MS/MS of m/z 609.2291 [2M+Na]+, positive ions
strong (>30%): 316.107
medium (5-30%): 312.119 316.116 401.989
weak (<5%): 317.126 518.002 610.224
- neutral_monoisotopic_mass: 293.1198
- Based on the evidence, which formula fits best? C14H19N3O2S
- MS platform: Bruker timsTOF Pro 2
- Energy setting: stepped 20/40/60 eV
- Collision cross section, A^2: 221.4
